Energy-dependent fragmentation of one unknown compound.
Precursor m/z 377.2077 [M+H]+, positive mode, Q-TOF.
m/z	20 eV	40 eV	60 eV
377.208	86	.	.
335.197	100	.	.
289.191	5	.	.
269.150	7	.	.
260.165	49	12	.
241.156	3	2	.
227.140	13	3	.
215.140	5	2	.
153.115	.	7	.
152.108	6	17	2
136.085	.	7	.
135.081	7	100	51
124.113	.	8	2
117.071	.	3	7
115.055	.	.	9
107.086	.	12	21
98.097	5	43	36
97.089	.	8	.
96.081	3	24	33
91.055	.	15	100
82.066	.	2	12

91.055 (C7H7+) becomes the base peak at high energy, while 335.197 (C18H27N2O4+) holds that role at low energy.
formula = C20H28N2O5
smiles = CC(=O)N(CC(=O)O)C1CCCN(C(=O)C(C)Oc2cccc(C)c2)CC1
